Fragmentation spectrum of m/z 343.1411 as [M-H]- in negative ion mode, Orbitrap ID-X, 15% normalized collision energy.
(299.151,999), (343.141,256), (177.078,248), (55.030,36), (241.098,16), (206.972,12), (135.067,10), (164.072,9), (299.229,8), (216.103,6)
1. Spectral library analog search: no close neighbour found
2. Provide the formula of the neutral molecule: C17H20N4O4
3. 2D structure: O(C)c1cc(C)c(C(=O)N2CCCC2c2nncn2C)cc1C(=O)O
